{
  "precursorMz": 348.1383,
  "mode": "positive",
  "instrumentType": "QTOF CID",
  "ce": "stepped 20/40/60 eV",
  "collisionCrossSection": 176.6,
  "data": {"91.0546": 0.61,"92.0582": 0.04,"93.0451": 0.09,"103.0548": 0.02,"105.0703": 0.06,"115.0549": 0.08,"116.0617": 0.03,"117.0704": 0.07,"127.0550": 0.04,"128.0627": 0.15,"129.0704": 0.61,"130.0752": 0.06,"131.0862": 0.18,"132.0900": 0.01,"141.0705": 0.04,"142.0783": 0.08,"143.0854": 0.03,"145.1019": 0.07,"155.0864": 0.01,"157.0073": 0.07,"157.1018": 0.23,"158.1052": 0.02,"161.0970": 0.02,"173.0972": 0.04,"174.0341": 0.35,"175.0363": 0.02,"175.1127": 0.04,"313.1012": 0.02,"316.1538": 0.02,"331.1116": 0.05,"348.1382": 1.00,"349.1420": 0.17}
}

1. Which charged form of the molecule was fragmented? [M+H]+
2. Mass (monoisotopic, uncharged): 347.1304
3. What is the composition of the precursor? C17H22N3O3S+
4. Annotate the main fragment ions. 157.1018 C12H13+, 129.0704 C10H9+, 91.0546 C7H7+
5. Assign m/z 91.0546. C7H7+
6. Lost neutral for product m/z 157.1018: C5H9N3O3S
7. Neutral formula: C17H21N3O3S
8. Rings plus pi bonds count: 9
9. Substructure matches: aniline nitrogen; sulfonamide; benzene ring; pyridine
10. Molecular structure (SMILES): NS(=O)(=O)c1cccnc1NCC1(c2ccccc2)CCOCC1
